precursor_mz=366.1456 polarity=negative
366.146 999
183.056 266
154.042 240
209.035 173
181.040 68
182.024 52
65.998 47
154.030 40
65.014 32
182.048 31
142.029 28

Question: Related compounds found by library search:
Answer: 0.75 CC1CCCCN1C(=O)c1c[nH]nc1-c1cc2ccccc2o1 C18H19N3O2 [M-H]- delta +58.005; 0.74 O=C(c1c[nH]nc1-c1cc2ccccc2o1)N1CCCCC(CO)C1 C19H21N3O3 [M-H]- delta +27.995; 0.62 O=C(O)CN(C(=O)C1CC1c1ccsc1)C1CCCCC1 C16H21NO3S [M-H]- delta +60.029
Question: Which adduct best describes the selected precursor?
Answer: [M-H]-
Question: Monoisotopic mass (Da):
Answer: 367.1532
Question: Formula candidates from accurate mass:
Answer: C20H21N3O4 (-0.9 ppm), C11H23FN7O4P (-1.2 ppm), C21H17N7 (-4.5 ppm); 37 CHNOPSFCl formulas within 5 ppm
Question: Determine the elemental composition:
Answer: C20H21N3O4
Question: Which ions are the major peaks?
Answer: 209.035 C12H5N2O2-; 183.056 C11H7N2O-; 182.048 C11H6N2O-; 181.040 C11H5N2O-; 65.998 C3NO-; 65.014 C3HN2-
Question: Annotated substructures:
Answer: amide, benzene ring, morpholine, furan, pyrazole
Question: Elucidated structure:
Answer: O=C(c1cn[nH]c1-c1cc2ccccc2o1)N1CCOC2(CCCOC2)C1
Question: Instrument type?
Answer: Orbitrap ID-X
Question: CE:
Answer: NCE 20/60 merged
